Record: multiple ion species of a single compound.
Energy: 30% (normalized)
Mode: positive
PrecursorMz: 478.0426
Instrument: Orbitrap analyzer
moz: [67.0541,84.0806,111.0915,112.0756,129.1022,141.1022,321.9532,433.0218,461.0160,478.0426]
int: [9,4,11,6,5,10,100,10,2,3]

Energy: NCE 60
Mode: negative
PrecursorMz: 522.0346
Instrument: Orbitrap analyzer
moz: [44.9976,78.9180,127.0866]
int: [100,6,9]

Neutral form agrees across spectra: 477.0353 from 478.0426 as [M+H]+; 477.0364 from 522.0346 as [M+HCOO]-.
What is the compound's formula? C20H20BrN3O4S. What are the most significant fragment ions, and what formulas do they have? from the [M+H]+ precursor, 433.0218 C19H18BrN2O3S+; 321.9532 C13H9BrNO2S+; 141.1022 C7H13N2O+; 111.0915 C6H11N2+; 67.0541 C5H7+. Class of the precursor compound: Benzothiazines. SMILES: NC(=O)C1CCN(C(=O)CN2c3ccc(Br)cc3-c3ccccc3S2(=O)=O)CC1. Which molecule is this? 1-[(9-BROMO-5,5-DIOXIDO-6H-DIBENZO[C,E][1,2]THIAZIN-6-YL)ACETYL]-4-PIPERIDINECARBOXAMIDE.
